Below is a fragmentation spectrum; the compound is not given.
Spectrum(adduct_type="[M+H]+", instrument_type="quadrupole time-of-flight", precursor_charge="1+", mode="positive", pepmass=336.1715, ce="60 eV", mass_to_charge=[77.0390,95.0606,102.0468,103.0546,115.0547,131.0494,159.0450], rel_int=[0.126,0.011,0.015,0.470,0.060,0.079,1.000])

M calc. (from [M+H]+): 336.1715 - 1.0073 = 335.1642 Da
Within 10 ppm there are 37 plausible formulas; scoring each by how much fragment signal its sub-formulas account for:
C13H21N9S +0.5 ppm, 100%
C17H22FN3O3 -0.9 ppm, 100%
C20H21N3O2 +2.5 ppm, 100%
C15H22ClN7 +5.1 ppm, 100%
C13H21N9S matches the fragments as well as C20H21N3O2; still, the formula is C20H21N3O2 (+2.5 ppm, RDBE 12).
Fragment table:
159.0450 C10H7O2+, loss of C10H15N3
131.0494 C9H7O+, loss of C11H15N3O
115.0547 C9H7+, loss of C11H15N3O2
103.0546 C8H7+, loss of C12H15N3O2
77.0390 C6H5+, loss of C14H17N3O2; phenyl
Which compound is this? N-[1-(3-methyl-1-benzofuran-2-carbonyl)piperidin-4-yl]pyridin-3-amine, C20H21N3O2, SMILES Cc1c(C(=O)N2CCC(Nc3cccnc3)CC2)oc2ccccc12.
